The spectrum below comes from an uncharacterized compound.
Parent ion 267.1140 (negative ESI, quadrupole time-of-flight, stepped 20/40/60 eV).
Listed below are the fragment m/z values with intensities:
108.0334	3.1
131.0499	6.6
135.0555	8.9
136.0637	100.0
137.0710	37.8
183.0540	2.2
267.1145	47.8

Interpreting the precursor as [M-H]- gives M = 267.1140 + 1.0073, i.e. 268.1213 Da.
Taking C16H16N2O2 from the 20 candidates at 10 ppm (+0.4 ppm error, RDBE 10).
Here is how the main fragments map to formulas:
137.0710 C7H9N2O-, loss of C9H6O
136.0637 C7H8N2O-, loss of C9H7O
135.0555 C7H7N2O-, loss of C9H8O
131.0499 C9H7O-, loss of C7H8N2O
108.0334 C5H4N2O-, loss of C11H11O
Structural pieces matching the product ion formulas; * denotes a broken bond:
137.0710 *Nc1noc2c1CCCC2
136.0637 *Nc1noc2c1CCCC2
135.0555 *Nc1noc2c1CCCC2
131.0499 *C(=O)C1Cc2ccccc21
Formula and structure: C16H16N2O2; O=C(Nc1noc2c1CCCC2)C1Cc2ccccc21
